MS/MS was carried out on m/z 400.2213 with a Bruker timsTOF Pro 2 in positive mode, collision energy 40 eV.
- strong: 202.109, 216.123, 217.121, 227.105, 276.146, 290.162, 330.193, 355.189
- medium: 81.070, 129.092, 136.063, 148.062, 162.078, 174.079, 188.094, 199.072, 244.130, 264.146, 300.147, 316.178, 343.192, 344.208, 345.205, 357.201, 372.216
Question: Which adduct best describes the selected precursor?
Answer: [M+H]+
Question: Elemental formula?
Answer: C18H25N9O2
Question: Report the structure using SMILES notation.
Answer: OCC1(Cn2cnc3c(N4CCCC(c5nnn[nH]5)C4)ncnc32)CCOCC1
Question: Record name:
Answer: [4-({6-[3-(1H-1,2,3,4-tetrazol-5-yl)piperidin-1-yl]-9H-purin-9-yl}methyl)oxan-4-yl]methanol
